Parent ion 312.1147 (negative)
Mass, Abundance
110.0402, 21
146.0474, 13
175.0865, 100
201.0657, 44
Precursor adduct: [M-H]-
Identify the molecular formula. C17H16FN3O2
Ion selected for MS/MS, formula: C17H15FN3O2-
Annotation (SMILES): CCN1C(=O)Cc2cc(NC(=O)Nc3ccc(F)cc3)ccc21
MS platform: Orbitrap ID-X
Collision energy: NCE 30%
